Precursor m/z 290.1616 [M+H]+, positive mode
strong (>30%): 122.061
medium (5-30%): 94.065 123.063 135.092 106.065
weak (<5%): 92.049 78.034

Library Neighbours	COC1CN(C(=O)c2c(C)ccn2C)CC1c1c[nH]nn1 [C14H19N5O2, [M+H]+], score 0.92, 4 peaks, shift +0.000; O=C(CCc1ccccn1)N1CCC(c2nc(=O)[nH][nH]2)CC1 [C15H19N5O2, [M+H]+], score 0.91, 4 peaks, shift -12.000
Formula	C14H19N5O2
Precursor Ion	C14H20N5O2+
Fragments	135.092 C8H11N2+, 122.061 C7H8NO+, 106.065 C7H8N+, 94.065 C6H8N+, 92.049 C6H6N+
Smiles	COc1ccc(CN2CCOC(c3nncn3C)C2)cn1
Instrument	Bruker timsTOF Pro 2
Collision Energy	40 eV
Ccs	166.8
